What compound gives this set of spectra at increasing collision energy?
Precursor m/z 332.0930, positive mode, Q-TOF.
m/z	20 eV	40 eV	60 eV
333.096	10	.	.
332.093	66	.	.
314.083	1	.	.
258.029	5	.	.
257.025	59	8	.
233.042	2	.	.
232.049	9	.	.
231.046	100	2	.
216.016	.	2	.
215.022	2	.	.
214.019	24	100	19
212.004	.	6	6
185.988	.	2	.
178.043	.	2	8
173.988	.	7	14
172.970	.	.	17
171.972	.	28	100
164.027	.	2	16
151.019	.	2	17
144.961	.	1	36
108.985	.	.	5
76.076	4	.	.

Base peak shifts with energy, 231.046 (C10H13Cl2N2+) first, then 171.972 (C7H4Cl2N+) at the top of the ramp.
Adduct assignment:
[M+H]+
Suggest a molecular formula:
C14H19Cl2N3O2
Assigned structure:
CC(O)CNC(=O)NC1CCN(c2ccc(Cl)cc2Cl)C1
